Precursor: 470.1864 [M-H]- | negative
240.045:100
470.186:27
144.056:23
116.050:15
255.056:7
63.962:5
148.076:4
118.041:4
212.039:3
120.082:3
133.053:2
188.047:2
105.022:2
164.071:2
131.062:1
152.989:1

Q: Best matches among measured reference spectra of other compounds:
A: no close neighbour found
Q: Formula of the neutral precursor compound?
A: C23H29N5O4S
Q: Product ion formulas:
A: 255.056 C9H11N4O3S-, 240.045 C9H10N3O3S-, 148.076 C9H10NO-, 118.041 C6H4N3-, 116.050 C8H6N-, 63.962 O2S-
Q: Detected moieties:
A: amide, methoxy, sulfonamide, benzene ring, piperidine
Q: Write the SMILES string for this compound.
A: CCc1ccccc1NC(=O)C1CCCCN1S(=O)(=O)c1ccc2c(c1)nnn2CCOC
Q: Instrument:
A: Orbitrap ID-X
Q: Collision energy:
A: stepped or merged NCE 20/45/60
